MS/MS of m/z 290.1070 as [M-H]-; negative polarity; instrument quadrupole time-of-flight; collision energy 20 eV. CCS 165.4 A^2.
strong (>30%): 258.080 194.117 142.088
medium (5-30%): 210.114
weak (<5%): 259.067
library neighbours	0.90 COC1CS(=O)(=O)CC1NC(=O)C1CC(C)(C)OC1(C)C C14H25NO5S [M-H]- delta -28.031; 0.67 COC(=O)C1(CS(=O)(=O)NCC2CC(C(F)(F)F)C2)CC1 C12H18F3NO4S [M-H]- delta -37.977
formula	C12H21NO5S
precursor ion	C12H20NO5S-
fragments	258.080 C11H16NO4S-; 210.114 C11H16NO3-; 194.117 C11H16NO2-; 142.088 C7H12NO2-
name	N-(4-methoxy-1,1-dioxo-1lambda6-thiolan-3-yl)-2-methyloxane-4-carboxamide
smiles	COC1CS(=O)(=O)CC1NC(=O)C1CCOC(C)C1
